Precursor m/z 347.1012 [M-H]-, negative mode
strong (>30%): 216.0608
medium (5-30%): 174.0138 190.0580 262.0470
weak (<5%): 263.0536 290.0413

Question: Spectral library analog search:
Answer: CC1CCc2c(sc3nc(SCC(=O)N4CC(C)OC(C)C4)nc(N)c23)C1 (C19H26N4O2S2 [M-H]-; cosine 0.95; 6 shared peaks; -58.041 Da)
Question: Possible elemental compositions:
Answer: C16H20N4OS2 (+1.8 ppm), C11H15F3N8S (-2.2 ppm), C16H14F6N2 (+6.8 ppm), C14H20O10 (+8.1 ppm); 96 CHNOPSFCl formulas within 10 ppm
Question: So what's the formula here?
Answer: C16H20N4OS2
Question: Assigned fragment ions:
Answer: 262.0470 C12H12N3S2-; 216.0608 C11H10N3S-; 190.0580 C10H10N2S-; 174.0138 C8H4N3S-
Question: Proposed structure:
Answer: CC1CCc2c(sc3nc(SCC(=O)N4CCC4)nc(N)c23)C1
Question: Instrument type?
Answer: Bruker timsTOF Pro 2
Question: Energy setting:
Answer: 40 eV
Question: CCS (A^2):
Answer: 186.2
